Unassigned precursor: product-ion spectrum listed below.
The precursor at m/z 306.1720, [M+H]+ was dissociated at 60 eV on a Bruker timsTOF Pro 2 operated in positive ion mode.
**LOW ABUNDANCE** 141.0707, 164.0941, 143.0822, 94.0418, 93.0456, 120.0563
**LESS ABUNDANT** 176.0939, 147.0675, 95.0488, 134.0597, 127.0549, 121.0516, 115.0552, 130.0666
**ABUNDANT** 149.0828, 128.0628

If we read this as [M+H]+, the neutral should be 306.1720 - 1.0073 = 305.1647 Da.
Candidates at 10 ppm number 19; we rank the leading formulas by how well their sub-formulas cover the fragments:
C15H20FN5O -1.5 ppm, 92%
C18H19N5 +2.2 ppm, 90%
C15H23N5S -8.8 ppm, 90%
Equal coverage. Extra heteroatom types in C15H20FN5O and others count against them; C18H19N5 stands (+2.2 ppm, RDBE 12).
Consistent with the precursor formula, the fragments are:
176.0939 C8H10N5+, loss of C10H10
149.0828 C7H9N4+, loss of C11H11N
147.0675 C7H7N4+, loss of C11H13N
134.0597 C6H6N4+, loss of C12H14N
128.0628 C10H8+, loss of C8H12N5
Which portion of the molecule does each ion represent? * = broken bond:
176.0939 *CN(*)c1ccc2nnc(CC)n2n1
149.0828 *c1ccc2nnc(CC)n2n1
147.0675 *c1ccc2nnc(CC)n2n1
134.0597 *Cc1nnc2ccc(*)nn12
It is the C18H19N5 compound drawn as CCc1nnc2ccc(N3CC4CCC3c3ccccc34)nn12.
